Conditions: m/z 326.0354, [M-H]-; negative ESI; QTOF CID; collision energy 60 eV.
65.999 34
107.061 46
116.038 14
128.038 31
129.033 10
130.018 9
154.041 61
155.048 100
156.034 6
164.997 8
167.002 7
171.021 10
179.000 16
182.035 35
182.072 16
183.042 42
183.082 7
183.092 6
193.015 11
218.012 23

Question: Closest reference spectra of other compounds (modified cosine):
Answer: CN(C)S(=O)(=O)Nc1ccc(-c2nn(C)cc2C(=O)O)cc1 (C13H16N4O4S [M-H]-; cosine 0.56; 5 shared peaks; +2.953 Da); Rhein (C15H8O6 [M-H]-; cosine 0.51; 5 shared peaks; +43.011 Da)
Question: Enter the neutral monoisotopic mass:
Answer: 327.0444
Question: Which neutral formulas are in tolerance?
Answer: C8H14ClF4N3O2S (-1.4 ppm), C13H14ClN3O3S (-5.4 ppm), C8H17ClF2NO6P (-7.1 ppm); 87 CHNOPSFCl formulas within 10 ppm
Question: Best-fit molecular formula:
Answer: C13H14ClN3O3S
Question: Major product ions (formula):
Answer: 107.061 C6H7N2-
Question: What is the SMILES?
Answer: COc1cc(NS(=O)(=O)c2cnc3n2CCC3)ccc1Cl
